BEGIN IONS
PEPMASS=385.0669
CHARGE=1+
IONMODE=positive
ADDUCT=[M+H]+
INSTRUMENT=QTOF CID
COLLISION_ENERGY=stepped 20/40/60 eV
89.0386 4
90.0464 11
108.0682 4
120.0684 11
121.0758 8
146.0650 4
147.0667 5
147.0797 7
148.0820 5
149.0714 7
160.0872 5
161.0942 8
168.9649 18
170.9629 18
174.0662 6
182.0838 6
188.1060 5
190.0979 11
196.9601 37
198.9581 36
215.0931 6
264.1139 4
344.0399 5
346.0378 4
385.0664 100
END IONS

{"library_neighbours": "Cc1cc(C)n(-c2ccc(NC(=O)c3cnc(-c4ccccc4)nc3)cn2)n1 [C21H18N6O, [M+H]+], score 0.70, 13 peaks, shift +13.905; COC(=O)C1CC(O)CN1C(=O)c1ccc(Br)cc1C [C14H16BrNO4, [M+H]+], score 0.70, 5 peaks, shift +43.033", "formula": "C18H17BrN4O", "fragments": "196.9601 C8H6BrO+, 168.9649 C7H6Br+, 90.0464 C7H6+", "smiles": "Cc1ccc(Br)c(C(=O)Nc2ccc(-n3nc(C)cc3C)nc2)c1"}
